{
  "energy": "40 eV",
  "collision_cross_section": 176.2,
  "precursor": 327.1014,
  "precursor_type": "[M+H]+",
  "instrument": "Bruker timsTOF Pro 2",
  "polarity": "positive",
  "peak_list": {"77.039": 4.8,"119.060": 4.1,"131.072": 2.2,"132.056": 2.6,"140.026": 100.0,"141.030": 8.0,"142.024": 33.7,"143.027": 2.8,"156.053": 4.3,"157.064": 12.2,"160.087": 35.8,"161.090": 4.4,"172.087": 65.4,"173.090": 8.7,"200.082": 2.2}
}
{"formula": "C17H15ClN4O", "precursor_ion": "C17H16ClN4O+", "smiles": "CN(c1ccc(C#N)cn1)C1CCN(c2ccccc2Cl)C1=O"}
